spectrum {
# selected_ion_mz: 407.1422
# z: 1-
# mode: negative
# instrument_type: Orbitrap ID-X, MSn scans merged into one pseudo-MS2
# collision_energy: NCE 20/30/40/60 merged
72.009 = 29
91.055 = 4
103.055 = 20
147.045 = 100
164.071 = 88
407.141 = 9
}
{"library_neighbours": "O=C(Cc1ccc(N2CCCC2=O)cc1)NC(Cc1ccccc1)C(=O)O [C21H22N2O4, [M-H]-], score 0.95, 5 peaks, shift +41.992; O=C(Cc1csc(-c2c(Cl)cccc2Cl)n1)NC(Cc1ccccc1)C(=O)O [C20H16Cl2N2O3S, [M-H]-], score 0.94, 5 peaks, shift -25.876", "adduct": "[M-H]-", "neutral_mass": "408.1508", "formula": "C23H24N2O3S", "fragments": "164.071 C9H10NO2-, 147.045 C9H7O2-, 103.055 C8H7-, 91.055 C7H7-, 72.009 C2H2NO2-", "smiles": "CC(C)c1ccc(-c2nc(CC(=O)NC(Cc3ccccc3)C(=O)O)cs2)cc1"}
